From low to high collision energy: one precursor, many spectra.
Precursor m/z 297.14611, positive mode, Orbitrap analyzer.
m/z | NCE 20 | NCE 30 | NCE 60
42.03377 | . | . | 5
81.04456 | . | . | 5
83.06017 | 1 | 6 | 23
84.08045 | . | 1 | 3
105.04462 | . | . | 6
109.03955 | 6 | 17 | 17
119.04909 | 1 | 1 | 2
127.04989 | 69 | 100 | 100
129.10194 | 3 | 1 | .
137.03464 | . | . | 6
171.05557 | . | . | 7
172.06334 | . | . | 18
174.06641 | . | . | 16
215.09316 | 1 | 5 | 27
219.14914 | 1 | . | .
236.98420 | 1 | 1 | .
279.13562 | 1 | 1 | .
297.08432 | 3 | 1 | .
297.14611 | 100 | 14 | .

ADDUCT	[M+H]+
FORMULA	C15H16N6O
SMILES	Cc1cc(C)n(-c2ccc(NC(=O)c3cn(C)cn3)cn2)n1
